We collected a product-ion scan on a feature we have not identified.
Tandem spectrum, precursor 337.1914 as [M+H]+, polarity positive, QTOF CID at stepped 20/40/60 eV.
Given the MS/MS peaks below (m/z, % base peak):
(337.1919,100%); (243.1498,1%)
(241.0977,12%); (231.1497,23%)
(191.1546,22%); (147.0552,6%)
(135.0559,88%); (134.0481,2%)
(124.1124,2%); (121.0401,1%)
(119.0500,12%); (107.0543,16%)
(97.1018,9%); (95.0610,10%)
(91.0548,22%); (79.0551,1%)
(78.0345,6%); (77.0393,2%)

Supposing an [M+H]+ ion, M works out to 337.1914 - 1.0073 = 336.1841 Da.
Mass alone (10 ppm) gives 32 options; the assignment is C21H24N2O2, error +1.0 ppm, RDBE 11.
Top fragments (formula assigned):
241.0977 C14H13N2O2+, loss of C7H12
231.1497 C14H19N2O+, loss of C7H6O
191.1546 C12H19N2+, loss of C9H6O2
147.0552 C8H7N2O+, loss of C13H18O
135.0559 C7H7N2O+, loss of C14H18O
119.0500 C8H7O+, loss of C13H18N2O
97.1018 C7H13+, loss of C14H12N2O2
95.0610 C5H7N2+, loss of C16H18O2
91.0548 C7H7+, loss of C14H18N2O2; benzyl/tropylium
Fragment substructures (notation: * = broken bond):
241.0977 *N(C(=O)C1Cc2ccccc2O1)c1ccccn1
231.1497 *C(*)C(=O)N(CC1CCCCC1)c1ccccn1
191.1546 *N(CC1CCCCC1)c1ccccn1
135.0559 *CN(C(*)=O)c1ccccn1
The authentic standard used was N-(cyclohexylmethyl)-N-(pyridin-2-yl)-2,3-dihydro-1-benzofuran-2-carboxamide, C21H24N2O2, SMILES O=C(C1Cc2ccccc2O1)N(CC1CCCCC1)c1ccccn1.
